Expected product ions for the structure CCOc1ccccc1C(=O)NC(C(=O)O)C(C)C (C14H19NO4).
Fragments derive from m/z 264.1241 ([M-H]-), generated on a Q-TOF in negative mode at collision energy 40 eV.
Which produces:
strong (>30%): 93.0349
medium (5-30%): 192.1032 176.0718 131.0373
weak (<5%): 146.0246
CCS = 164.2
